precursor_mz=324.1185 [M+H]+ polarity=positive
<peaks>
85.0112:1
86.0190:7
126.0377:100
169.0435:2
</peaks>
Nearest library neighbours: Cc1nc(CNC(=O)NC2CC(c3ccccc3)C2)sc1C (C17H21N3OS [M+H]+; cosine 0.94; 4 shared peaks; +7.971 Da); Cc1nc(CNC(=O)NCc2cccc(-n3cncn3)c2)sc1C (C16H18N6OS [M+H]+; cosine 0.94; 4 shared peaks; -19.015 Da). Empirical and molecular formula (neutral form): C15H18FN3O2S. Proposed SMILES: Cc1nc(CNC(=O)NCCOc2cccc(F)c2)sc1C. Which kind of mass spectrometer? Bruker timsTOF Pro 2. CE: 40 eV. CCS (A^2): 168.0.
